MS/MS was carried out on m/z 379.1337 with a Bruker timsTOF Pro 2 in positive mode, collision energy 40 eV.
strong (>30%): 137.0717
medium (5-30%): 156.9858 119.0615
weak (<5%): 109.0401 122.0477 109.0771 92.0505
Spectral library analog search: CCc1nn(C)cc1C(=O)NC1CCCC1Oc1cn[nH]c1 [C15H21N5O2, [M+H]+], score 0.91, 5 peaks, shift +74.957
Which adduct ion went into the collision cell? [M+H]+
What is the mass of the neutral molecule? 378.1259
Proposed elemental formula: C18H20ClFN4O2
Formula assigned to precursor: C18H21ClFN4O2+
Top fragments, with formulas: 156.9858 C7H3ClFO+, 109.0401 C5H5N2O+
Structure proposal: CC(C)c1[nH]ncc1C(=O)N1CCN(C(=O)c2ccc(Cl)cc2F)CC1
